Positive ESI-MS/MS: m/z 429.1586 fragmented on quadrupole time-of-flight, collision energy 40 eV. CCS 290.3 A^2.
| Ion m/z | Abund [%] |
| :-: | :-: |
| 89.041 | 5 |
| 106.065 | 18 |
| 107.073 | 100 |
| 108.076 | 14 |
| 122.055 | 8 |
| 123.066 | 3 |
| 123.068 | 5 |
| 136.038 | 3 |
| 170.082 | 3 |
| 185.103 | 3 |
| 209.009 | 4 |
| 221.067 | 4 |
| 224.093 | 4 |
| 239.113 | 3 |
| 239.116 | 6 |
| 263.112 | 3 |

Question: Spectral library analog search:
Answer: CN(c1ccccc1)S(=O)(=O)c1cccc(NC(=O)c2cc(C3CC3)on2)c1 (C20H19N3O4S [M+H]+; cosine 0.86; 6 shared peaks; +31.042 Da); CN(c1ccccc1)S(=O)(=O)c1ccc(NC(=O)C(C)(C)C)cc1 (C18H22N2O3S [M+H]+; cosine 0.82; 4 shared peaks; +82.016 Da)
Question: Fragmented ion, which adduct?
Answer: [M+NH4]+
Question: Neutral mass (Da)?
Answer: 411.1253
Question: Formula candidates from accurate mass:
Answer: C21H21N3O4S (-1.2 ppm), C22H22FN3S2 (+2.1 ppm), C10H23F2N5O8S (+3.0 ppm); 176 CHNOPSFCl formulas within 10 ppm
Question: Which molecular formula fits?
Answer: C21H21N3O4S
Question: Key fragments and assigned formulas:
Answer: 107.073 C7H9N+; 106.065 C7H8N+
Question: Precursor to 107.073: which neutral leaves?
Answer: C14H16N3O4S
Question: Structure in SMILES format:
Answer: Cc1cccc(NS(=O)(=O)c2cc(NC(=O)c3cc(C4CC4)on3)ccc2C)c1
Question: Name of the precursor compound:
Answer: 5-cyclopropyl-N-{4-methyl-3-[(3-methylphenyl)sulfamoyl]phenyl}-1,2-oxazole-3-carboxamide
